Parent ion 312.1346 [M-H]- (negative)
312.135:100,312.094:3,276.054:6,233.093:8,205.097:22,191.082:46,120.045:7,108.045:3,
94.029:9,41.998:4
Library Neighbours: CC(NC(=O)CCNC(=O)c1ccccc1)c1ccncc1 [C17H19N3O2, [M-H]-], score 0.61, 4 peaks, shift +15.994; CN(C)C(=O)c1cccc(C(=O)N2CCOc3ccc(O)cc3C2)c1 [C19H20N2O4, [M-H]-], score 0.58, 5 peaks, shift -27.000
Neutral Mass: 313.1426
Formula: C17H19N3O3
Smiles: O=C(NCC(O)c1ccccn1)c1ccnc(OCC2CC2)c1
Instrument: Orbitrap ID-X
Collision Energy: NCE 20%
